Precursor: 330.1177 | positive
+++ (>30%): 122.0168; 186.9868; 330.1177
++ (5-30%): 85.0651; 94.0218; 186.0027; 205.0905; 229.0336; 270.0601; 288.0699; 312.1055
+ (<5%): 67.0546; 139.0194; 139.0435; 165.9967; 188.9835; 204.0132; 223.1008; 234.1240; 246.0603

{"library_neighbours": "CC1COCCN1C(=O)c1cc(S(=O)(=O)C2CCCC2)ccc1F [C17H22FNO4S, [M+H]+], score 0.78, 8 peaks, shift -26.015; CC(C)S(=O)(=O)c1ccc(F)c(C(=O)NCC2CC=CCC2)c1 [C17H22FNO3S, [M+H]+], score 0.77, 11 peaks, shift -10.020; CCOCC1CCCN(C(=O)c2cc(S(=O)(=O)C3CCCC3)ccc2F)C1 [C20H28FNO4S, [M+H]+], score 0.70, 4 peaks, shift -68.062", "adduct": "[M+H]+", "neutral_mass": "329.1097", "candidate_formulas": "C10H24ClN5OS2 (-2.0 ppm), C10H15F4N5O3 (-2.1 ppm), C15H20FNO4S (+2.2 ppm), C8H21ClN7O3P (-8.4 ppm); 55 CHNOPSFCl formulas within 10 ppm", "formula": "C15H20FNO4S", "precursor_ion": "C15H21FNO4S+", "fragments": "288.0699 C12H15FNO4S+, 270.0601 C12H13FNO3S+, 229.0336 C10H10FO3S+, 186.9868 C7H4FO3S+, 186.0027 C7H5FNO2S+, 122.0168 C7H3FO+, 94.0218 C6H3F+, 85.0651 C5H9O+", "neutral_losses": "C3H6 (propene) to 288.0699", "smiles": "CC(C)S(=O)(=O)c1ccc(F)c(C(=O)NC2CCCOC2)c1", "name": "2-fluoro-N-(oxan-3-yl)-5-(propane-2-sulfonyl)benzamide", "instrument": "Bruker timsTOF Pro 2", "collision_energy": "20/40/60 eV combined", "ccs": "178.4"}
